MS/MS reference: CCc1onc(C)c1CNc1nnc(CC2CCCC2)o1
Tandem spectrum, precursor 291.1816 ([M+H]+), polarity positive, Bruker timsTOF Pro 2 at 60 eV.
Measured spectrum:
high [30-100%]: 68.050
mid [5-30%]: 67.055, 83.086, 124.076, 168.113
low [0-5%]: 79.055, 83.025, 95.085
CCS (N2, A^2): 175.7
